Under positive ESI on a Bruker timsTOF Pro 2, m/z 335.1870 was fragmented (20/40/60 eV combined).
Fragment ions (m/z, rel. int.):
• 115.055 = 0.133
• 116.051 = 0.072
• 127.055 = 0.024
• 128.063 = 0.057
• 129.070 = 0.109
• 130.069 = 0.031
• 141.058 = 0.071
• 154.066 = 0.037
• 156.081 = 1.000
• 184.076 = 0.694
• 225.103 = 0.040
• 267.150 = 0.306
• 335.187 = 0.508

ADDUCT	[M+H]+
FRAGMENTS	267.150 C17H19N2O+; 225.103 C14H13N2O+; 184.076 C12H10NO+; 156.081 C11H10N+; 154.066 C11H8N+; 141.058 C10H7N+; 116.051 C8H6N+
FORMULA	C20H22N4O
SMILES	Cc1ccc2nc(C)cc(C(=O)N3CCCC(n4ccnc4)C3)c2c1
